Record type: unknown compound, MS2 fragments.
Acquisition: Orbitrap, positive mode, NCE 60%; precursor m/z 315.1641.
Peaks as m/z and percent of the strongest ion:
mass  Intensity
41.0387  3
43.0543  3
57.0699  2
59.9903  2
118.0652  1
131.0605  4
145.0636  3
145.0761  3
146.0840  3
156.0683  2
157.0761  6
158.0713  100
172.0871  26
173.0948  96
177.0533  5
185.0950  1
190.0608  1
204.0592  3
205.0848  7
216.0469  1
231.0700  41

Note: [M+H]+ assumed; M = 315.1641 - 1.0073 = 314.1568 Da.
Mass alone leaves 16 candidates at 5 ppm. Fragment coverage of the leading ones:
C17H22N4S +1.0 ppm, 96%
C16H24ClFN2O +2.2 ppm, 18%
C14H23FN4OS -2.7 ppm, 38%
C15H24FN2O2P +2.8 ppm, 19%
C14H20F2N4O2 +4.4 ppm, 42%
C14H20F2N4O2 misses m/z 216.0469; C17H22N4S gets it as C10H8N4S+.
Scoring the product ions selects C17H22N4S (mass error +1.0 ppm, RDBE 9).
Fragment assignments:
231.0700 C11H11N4S+, loss of C6H12
43.0543 C3H7+, loss of C14H16N4S
The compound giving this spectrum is 8-ethyl-3-(hexylsulfanyl)-5H-[1,2,4]triazino[5,6-b]indole, C17H22N4S, SMILES CCCCCCSc1nnc2c(n1)[nH]c1ccc(CC)cc12.
